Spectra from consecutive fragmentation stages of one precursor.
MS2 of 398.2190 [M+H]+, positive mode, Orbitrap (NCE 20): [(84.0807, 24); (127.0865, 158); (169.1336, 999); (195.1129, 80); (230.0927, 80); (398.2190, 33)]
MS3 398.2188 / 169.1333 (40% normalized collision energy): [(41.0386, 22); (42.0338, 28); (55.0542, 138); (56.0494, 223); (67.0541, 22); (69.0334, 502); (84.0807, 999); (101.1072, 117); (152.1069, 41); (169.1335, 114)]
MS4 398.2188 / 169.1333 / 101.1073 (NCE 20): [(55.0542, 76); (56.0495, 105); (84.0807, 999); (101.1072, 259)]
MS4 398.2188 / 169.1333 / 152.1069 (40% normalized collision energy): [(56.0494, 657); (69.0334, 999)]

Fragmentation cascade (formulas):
C21H28N5O3+, minus C12H11N3O2 gives C9H17N2O+, minus C4H4O gives C5H13N2+
C21H28N5O3+, minus C12H11N3O2 gives C9H17N2O+, minus H3N gives C9H14NO+
1. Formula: C21H27N5O3
2. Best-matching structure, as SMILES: CC(CNC(=O)N1CCC(NC(=O)C2CC2)CC1)c1nc(-c2ccccc2)no1
3. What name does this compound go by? 4-cyclopropaneamido-N-[2-(3-phenyl-1,2,4-oxadiazol-5-yl)propyl]piperidine-1-carboxamide
